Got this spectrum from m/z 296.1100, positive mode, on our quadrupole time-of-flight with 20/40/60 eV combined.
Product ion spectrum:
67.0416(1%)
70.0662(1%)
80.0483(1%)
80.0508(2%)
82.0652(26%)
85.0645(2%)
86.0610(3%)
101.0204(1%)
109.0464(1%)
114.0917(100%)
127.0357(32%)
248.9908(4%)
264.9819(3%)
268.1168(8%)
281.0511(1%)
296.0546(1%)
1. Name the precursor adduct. [M+H-NH3]+
2. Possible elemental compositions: C18H20N2OS (-1.2 ppm), C15H18F2N2O3 (+2.3 ppm), C14H23ClF2O3 (-3.5 ppm), C10H21FN4O4S (+8.1 ppm); 39 CHNOPSFCl formulas within 10 ppm
3. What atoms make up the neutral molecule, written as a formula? C15H18F2N2O3
4. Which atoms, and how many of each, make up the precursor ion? C15H16F2NO3+
5. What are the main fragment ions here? 127.0357 C7H5F2+; 114.0917 C6H12NO+; 82.0652 C5H8N+
6. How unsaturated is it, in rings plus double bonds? 7
7. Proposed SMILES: COCC1(C(N)=O)CCCN1C(=O)Cc1ccc(F)cc1F
